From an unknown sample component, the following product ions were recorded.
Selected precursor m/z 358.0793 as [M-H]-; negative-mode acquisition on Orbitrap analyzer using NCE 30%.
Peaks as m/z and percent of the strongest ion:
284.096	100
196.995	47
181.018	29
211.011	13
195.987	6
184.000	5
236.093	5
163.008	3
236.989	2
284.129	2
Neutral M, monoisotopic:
359.0875
Proposed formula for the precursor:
C16H16N5OS2-
Annotate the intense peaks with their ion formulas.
284.096 C14H14N5S-; 211.011 C7H7N4S2-; 196.995 C6H5N4S2-; 184.000 C6H6N3S2-
What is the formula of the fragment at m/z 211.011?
C7H7N4S2-
Precursor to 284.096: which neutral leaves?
C2H2OS
Neutral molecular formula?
C16H17N5OS2
Double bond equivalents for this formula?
11
Key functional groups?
amide, nitrile, thioether, benzene ring, pyrimidine
Putative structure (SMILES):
n1c(N)nc(SC)c(C#N)c1SCC(=O)Nc1c(C)cccc1C
Give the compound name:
2-{[2-amino-5-cyano-6-(methylsulfanyl)-4-pyrimidinyl]sulfanyl}-N-(2,6-dimethylphenyl)acetamide
